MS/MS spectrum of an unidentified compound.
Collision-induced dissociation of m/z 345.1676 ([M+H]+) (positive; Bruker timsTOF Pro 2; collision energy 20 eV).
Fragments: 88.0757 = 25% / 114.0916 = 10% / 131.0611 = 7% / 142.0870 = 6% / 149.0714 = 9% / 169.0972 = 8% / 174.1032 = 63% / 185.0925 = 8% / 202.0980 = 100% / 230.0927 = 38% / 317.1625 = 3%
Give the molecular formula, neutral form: C16H20N6O3. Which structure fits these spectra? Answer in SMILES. CC(NC(=O)Cn1nnc(-c2ccccc2)n1)C(=O)N1CCOCC1.
